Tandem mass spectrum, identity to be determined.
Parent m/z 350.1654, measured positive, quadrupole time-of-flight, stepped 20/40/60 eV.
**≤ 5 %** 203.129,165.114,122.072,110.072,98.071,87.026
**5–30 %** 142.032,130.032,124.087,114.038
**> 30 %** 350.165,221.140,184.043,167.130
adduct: [M+H]+
formula: C16H23N5O2S
smiles: Cc1sc(=O)n(CCC(=O)N2CCN(c3nccn3C)CC2)c1C
